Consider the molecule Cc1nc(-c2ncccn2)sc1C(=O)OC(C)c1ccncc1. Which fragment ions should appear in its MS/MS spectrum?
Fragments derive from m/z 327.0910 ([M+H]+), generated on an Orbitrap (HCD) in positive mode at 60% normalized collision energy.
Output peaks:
above 30% of base peak: 73.0106	178.0435 [C8H8N3S+]	222.0336 [C9H8N3O2S+]
5-30%: 44.9794	70.9950	106.0400	106.0652 [C7H8N+]	107.0730 [C7H9N+]	134.0714	137.0169	176.0280 [C8H6N3S+]	204.0229 [C9H6N3OS+]
below 5%: 97.0397	111.0553	118.0526	120.0558	151.0325
